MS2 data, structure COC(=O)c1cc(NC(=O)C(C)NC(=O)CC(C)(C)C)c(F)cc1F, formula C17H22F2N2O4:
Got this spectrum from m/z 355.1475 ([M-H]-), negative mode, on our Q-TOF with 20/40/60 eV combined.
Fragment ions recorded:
over 30%: 135.013 [C7H2FNO-] / 194.026 [C9H5FNO3-] / 335.141 [C17H20FN2O4-]
5 to 30%: 87.011 / 107.017 [C6H2FN-]
up to 5%: 113.999 / 237.068 [C11H10FN2O3-] / 355.147 [C17H21F2N2O4-]
